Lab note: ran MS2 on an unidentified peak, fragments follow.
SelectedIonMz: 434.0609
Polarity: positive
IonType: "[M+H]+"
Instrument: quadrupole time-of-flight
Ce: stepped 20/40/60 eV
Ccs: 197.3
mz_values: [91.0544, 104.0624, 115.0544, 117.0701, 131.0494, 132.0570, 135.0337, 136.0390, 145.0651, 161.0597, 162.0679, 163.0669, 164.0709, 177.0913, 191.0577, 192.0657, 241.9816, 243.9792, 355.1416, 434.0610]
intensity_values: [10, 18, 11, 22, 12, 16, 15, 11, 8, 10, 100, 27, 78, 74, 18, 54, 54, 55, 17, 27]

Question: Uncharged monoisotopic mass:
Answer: 433.0525
Question: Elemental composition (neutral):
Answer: C20H20BrNO5
Question: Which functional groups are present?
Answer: amide, methoxy, benzene ring, aryl bromide
Question: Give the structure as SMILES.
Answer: C=CCc1ccc(OCC(=O)Nc2cc3c(cc2Br)OCCO3)c(OC)c1
Question: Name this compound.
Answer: N-(7-bromo-2,3-dihydro-1,4-benzodioxin-6-yl)-2-[2-methoxy-4-(prop-2-en-1-yl)phenoxy]acetamide
